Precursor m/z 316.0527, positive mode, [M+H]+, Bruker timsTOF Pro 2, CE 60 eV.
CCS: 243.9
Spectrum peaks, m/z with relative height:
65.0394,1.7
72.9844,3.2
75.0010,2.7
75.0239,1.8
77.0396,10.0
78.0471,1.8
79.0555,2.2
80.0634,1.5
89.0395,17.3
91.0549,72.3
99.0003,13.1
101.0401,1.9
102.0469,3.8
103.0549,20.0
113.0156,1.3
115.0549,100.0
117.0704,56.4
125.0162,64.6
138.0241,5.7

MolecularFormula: C12H14ClN3O3S
Any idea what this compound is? 2-chloro-N-(5-methyl-1,3,4-oxadiazol-2-yl)-5-(propan-2-yl)benzene-1-sulfonamide
Connectivity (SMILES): Cc1nnc(NS(=O)(=O)c2cc(C(C)C)ccc2Cl)o1
